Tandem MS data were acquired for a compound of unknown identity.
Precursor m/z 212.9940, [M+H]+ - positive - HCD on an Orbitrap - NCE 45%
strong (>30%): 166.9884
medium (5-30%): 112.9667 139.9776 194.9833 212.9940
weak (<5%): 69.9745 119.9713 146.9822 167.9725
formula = C5H3F3N2O2S
smiles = Nc1nc(C(=O)O)c(C(F)(F)F)s1
